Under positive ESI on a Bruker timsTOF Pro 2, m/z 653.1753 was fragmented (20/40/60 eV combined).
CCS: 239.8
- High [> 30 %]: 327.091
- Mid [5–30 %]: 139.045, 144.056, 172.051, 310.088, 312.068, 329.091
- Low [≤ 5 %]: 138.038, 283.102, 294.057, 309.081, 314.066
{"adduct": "[2M+H]+", "formula": "C16H14N4O2S", "smiles": "c1cc(NC(=O)c2cc(-n3cccn3)ccn2)ccc1S(C)=O"}
